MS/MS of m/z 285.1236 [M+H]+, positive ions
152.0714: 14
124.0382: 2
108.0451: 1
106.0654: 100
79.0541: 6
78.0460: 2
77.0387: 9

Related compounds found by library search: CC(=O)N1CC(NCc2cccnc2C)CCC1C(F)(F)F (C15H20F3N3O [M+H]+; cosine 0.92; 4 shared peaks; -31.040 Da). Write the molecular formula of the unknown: C16H16N2O3. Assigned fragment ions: 152.0714 C8H10NO2+, 106.0654 C7H8N+, 77.0387 C6H5+. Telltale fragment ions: 77.0387 = phenyl. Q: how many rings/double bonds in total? 10. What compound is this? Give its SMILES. O=C(CNc1ccccc1)Nc1cccc2c1OCCO2. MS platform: Bruker timsTOF Pro 2. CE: 40 eV. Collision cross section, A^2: 166.9.
